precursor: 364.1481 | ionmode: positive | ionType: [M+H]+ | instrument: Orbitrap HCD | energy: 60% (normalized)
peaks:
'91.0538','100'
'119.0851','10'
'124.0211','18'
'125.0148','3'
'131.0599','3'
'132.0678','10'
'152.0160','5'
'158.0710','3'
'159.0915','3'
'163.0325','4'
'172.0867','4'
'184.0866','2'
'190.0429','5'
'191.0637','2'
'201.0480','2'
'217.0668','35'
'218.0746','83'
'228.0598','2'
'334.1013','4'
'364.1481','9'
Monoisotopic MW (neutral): 363.1405. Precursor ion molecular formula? C21H22N3OS+. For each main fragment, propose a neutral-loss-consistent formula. 218.0746 C11H12N3S+, 217.0668 C11H11N3S+, 91.0538 C7H7+. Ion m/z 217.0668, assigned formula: C11H11N3S+. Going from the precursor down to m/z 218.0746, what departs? C10H10O. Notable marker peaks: 91.0538 = benzyl/tropylium. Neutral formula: C21H21N3OS. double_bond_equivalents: 13. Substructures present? amide, thioether, benzene ring, imidazole. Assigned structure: CCC(C(=O)Nc1cccc(-c2cn3c(n2)SCC3)c1)c1ccccc1.
